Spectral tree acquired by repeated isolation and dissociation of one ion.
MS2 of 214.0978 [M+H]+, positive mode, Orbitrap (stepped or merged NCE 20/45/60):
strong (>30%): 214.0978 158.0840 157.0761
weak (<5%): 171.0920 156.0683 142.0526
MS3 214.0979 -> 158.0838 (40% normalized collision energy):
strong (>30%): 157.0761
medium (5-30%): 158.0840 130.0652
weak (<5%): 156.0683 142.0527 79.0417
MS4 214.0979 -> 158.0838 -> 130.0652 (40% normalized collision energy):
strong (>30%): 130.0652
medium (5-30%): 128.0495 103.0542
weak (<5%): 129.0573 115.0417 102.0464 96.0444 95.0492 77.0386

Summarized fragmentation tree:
C12H12N3O+ -(C2H2NO)-> C10H10N2+ -(CH2N)-> C9H8N+
Question: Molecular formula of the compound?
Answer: C12H11N3O
Question: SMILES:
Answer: C1Cc2[nH]c(-c3ccncc3)cc2C(=O)N1
